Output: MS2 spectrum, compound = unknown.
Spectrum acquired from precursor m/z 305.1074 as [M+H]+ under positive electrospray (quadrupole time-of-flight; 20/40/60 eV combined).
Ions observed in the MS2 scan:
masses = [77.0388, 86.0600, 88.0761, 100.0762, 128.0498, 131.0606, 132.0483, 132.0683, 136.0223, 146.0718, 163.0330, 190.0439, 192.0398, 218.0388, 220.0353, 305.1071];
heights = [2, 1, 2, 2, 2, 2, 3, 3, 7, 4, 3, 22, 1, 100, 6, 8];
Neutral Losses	C4H9NO (morpholine) to 218.0388
Formula	C14H16N4O2S
Smiles	O=C(CSc1ncn(-c2ccccc2)n1)N1CCOCC1
